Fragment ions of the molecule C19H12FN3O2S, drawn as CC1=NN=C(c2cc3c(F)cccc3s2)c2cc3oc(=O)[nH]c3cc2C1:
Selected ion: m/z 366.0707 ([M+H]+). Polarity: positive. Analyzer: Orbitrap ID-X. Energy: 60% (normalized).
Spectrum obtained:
283.0473	8
282.0393	6
269.0556	6	C15H10FN2S+
254.0442	13
199.0506	17	C11H7N2O2+
173.0349	100	C9H5N2O2+
171.0556	10	C10H7N2O+
156.0446	47
146.0602	9
129.0448	10	C8H5N2+
128.0495	61
117.0448	6	C7H5N2+
